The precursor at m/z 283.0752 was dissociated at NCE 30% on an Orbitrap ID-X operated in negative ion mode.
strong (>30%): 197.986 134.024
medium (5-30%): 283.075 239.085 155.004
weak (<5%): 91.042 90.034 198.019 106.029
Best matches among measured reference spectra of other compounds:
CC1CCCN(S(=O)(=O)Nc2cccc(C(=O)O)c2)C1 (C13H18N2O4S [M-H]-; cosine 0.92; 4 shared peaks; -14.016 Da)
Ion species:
[M-H]-
Neutral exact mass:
284.0831
Candidate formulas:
C11H18ClFO5 (-0.7 ppm), C13H9FN6O (+1.0 ppm), C12H16N2O4S (-2.1 ppm), C12H13F5O2 (-3.9 ppm), C20H12O2 (-4.4 ppm); 20 CHNOPSFCl formulas within 5 ppm
Deduce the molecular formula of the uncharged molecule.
C12H16N2O4S
Major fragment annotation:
239.085 C11H15N2O2S-, 197.986 C7H4NO4S-, 155.004 C6H5NO2S-, 134.024 C7H4NO2-
How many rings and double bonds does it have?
6
Which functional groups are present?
carboxylic acid; aniline nitrogen; sulfonamide; benzene ring; piperidine
Structure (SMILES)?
O=C(O)c1ccccc1NS(=O)(=O)N1CCCCC1
Exam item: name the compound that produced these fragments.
2-[(piperidine-1-sulfonyl)amino]benzoic acid
